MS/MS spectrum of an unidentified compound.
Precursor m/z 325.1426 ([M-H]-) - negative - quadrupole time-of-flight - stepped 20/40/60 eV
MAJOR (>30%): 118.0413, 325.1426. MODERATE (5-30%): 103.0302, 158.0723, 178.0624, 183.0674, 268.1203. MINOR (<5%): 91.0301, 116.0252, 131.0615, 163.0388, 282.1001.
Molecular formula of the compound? C16H18N6O2. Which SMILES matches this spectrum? Cn1c(N2CCC(Nc3ccc(C#N)nc3)C2)cc(=O)n(C)c1=O.
